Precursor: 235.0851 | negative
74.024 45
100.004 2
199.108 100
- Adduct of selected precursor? [M+Cl]-
- Formula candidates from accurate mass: C9H16N2O3 (-2.0 ppm)
- What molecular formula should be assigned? C9H16N2O3
- Can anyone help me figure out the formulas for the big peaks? 199.108 C9H15N2O3-, 74.024 C2H4NO2-
- Chemical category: Organic acids and derivatives > Carboxylic acids and derivatives
- What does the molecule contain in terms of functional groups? carboxylic acid; urea
- Give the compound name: N-[(CYCLOHEXYLAMINO)CARBONYL]GLYCINE
- Give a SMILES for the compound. O=C(O)CNC(=O)NC1CCCCC1
- MS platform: Orbitrap ID-X
- Energy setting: NCE 15
